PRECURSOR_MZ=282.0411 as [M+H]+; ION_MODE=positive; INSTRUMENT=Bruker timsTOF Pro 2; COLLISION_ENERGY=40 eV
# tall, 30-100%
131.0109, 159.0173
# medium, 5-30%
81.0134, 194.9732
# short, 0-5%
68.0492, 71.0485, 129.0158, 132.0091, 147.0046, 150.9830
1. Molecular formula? C10H10F3NO3S
2. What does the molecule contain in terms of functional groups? alcohol; sulfonamide; benzene ring; aryl fluoride
3. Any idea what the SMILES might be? O=S(=O)(c1cc(F)c(F)c(F)c1)N1CC(CO)C1
